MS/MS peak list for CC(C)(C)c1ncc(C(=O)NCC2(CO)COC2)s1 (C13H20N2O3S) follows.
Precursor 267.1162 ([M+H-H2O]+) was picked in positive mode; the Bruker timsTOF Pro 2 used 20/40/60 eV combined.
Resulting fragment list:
s >30%: 151.064, 181.077, 235.088 [C12H15N2OS+].
